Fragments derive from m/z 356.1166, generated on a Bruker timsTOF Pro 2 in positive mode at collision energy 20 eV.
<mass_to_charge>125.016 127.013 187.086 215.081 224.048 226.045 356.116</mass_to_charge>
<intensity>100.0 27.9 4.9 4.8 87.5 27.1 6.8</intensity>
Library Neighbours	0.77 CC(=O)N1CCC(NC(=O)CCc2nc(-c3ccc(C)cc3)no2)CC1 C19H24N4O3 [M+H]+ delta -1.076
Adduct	[M+H]+
Formula	C19H18ClN3O2
Rdbe	12
Smiles	Cc1ccc(-c2noc(CCC(=O)NCc3cccc(Cl)c3)n2)cc1
